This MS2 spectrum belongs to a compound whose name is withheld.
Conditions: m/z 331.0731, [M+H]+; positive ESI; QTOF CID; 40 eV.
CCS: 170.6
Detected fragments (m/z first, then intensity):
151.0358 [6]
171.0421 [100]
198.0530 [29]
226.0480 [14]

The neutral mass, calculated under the [M+H]+ assumption, is 331.0731 - 1.0073 = 330.0658 Da.
Of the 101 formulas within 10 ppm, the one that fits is C14H13F3N2O2S (+2.5 ppm, RDBE 8).
So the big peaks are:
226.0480 C11H7F3NO+, loss of C3H7NOS
198.0530 C10H7F3N+, loss of C4H7NO2S
Formula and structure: C14H13F3N2O2S; CC(SCc1coc(-c2ccc(C(F)(F)F)cc2)n1)C(N)=O
